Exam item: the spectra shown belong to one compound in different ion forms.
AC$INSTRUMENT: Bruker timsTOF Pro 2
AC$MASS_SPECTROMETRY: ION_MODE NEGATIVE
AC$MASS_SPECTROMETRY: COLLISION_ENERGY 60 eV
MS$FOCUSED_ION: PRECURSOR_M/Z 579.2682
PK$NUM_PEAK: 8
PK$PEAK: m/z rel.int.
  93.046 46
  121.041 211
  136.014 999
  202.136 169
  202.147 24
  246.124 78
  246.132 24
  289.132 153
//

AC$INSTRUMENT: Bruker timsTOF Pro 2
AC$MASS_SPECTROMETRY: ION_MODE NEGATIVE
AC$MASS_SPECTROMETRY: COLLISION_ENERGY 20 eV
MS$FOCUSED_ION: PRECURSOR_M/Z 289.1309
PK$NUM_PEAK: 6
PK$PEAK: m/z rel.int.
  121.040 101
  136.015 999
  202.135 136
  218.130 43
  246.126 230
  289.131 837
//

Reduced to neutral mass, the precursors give 290.1377 from 579.2682 as [2M-H]-, 290.1382 from 289.1309 as [M-H]-.
Q: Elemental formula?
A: C14H18N4O3
Q: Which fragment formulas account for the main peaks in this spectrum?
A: from the [M-H]- precursor, 246.126 C13H16N3O2-; 218.130 C12H16N3O-; 136.015 C5H2N3O2-; 121.040 C6H5N2O-
Q: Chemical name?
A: 3-(5-cyano-2,4-dioxo-1,2,3,4-tetrahydropyrimidin-1-yl)-N-cyclohexylpropanamide
Q: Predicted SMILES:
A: N#Cc1cn(CCC(=O)NC2CCCCC2)c(=O)[nH]c1=O
